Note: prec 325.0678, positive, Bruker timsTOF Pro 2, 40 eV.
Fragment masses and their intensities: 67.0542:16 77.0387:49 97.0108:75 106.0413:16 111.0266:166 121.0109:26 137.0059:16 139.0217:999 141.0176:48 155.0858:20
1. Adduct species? [M+H]+
2. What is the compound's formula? C14H16N2O3S2
3. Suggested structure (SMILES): CCOC(=O)c1csc(CNC(=O)c2sccc2CC)n1
